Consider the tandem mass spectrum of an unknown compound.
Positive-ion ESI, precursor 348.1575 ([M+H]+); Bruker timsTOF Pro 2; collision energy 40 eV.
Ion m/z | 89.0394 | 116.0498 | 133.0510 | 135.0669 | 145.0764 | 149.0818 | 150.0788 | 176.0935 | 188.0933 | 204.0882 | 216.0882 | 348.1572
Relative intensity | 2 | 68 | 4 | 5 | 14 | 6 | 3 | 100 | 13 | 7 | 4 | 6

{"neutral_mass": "347.1495", "formula": "C18H17N7O", "rdbe": "14", "smiles": "Cn1ncc2c(NC3CCN(Cc4ccc(C#N)cc4)C3=O)ncnc21", "name": "4-{[3-({1-methyl-1H-pyrazolo[3,4-d]pyrimidin-4-yl}amino)-2-oxopyrrolidin-1-yl]methyl}benzonitrile"}
